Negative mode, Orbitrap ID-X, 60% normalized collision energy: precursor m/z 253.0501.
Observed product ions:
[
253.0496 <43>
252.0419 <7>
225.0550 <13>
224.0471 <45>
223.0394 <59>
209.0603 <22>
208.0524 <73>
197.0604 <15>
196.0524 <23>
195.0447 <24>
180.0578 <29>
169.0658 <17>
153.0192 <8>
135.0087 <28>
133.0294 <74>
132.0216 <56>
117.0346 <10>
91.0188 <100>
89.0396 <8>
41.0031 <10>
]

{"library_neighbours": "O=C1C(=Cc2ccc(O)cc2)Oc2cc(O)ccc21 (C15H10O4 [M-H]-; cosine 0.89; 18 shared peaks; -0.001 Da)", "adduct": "[M-H]-", "formula": "C15H10O4", "precursor_ion": "C15H9O4-", "np_class": "Shikimates and Phenylpropanoids / Isoflavonoids / Isoflavones", "smiles": "O=c1c(-c2ccc(O)cc2)coc2cc(O)ccc12", "name": "daidzein", "main_family": "Fabaceae"}
